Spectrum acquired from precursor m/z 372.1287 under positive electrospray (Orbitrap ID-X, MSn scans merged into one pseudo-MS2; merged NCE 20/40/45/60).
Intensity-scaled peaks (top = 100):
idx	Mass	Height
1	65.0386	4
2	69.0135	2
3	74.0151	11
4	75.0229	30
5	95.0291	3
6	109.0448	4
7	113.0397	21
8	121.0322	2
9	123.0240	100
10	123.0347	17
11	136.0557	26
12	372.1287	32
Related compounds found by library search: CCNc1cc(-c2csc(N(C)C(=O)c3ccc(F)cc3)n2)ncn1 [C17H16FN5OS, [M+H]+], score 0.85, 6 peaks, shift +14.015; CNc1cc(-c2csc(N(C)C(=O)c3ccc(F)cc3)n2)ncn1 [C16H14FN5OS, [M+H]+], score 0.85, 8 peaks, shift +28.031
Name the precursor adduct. [M+H]+
Candidate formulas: C18H18FN5OS (-0.5 ppm), C12H26ClN5O2S2 (-0.6 ppm), C13H22FNO10 (-3.6 ppm), C15H25ClF2NO3P (-3.9 ppm); 49 CHNOPSFCl formulas within 5 ppm
Determine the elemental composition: C18H18FN5OS
Name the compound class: Benzoic acids and derivatives
Resolved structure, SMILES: CC(C)Nc1cc(-c2csc(N(C)C(=O)c3ccc(F)cc3)n2)ncn1
Which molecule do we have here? FITM
